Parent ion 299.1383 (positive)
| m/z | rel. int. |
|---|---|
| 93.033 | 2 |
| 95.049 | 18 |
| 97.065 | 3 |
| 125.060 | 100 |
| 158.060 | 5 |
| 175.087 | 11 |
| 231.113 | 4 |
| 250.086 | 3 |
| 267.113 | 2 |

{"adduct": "[M+H]+", "formula": "C17H18N2O3", "precursor_ion": "C17H19N2O3+", "fragments": "250.086 C16H12NO2+; 231.113 C13H15N2O2+; 175.087 C10H11N2O+; 158.060 C10H8NO+; 125.060 C7H9O2+; 97.065 C6H9O+; 95.049 C6H7O+", "smiles": "COCC(NC(=O)c1cc2cccc(C)c2[nH]1)c1ccco1", "instrument": "Orbitrap ID-X", "collision_energy": "NCE 15%"}
